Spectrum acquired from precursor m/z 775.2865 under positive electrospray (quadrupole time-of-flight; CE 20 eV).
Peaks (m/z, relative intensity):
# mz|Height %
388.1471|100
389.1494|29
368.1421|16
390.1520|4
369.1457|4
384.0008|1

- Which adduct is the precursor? [2M+H]+
- Composition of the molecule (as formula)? C20H19F2N3O3
